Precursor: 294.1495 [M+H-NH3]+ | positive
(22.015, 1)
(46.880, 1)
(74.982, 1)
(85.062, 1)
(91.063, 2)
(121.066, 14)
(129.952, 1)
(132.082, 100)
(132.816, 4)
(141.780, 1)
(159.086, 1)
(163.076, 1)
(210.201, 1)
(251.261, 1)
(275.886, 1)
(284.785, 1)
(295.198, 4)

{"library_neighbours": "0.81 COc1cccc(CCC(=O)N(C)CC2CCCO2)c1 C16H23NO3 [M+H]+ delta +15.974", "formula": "C19H22N2O2", "precursor_ion": "C19H20NO2+", "fragments": "132.082 C9H10N+; 121.066 C8H9O+", "diagnostic_ions": "121.066 = methoxybenzyl", "smiles": "COc1ccc(CCC(=O)NC2Cc3ccccc3C2N)cc1", "name": "N-[(1R,2R)-1-amino-2,3-dihydro-1H-inden-2-yl]-3-(4-methoxyphenyl)propanamide", "instrument": "Bruker timsTOF Pro 2", "collision_energy": "20 eV", "ccs": "172.7"}
